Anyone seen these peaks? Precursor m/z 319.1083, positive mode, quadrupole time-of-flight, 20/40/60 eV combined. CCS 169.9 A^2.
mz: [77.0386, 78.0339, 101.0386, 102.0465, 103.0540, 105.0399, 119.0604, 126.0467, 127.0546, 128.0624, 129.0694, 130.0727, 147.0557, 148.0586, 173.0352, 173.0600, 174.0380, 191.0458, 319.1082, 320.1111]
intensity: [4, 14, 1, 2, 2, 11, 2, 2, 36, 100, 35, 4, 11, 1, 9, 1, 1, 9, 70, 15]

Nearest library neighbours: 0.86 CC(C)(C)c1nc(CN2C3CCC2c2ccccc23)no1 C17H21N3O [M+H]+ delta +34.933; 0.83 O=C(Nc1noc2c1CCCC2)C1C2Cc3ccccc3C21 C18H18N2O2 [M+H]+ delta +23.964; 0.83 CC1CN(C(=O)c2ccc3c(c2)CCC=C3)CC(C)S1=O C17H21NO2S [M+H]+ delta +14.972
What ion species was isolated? [M+H]+
Formula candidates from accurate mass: C12H14N8OS (-0.3 ppm), C14H17F3N2OS (-1.1 ppm), C19H14N2O3 (+1.8 ppm); 69 CHNOPSFCl formulas within 10 ppm
Identify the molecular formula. C19H14N2O3
Formula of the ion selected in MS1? C19H15N2O3+
Which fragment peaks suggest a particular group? 77.0386 = phenyl
Ring/double-bond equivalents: 14
Please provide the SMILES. O=C(OCCC#Cc1ccccc1)c1cnc2ccccn2c1=O
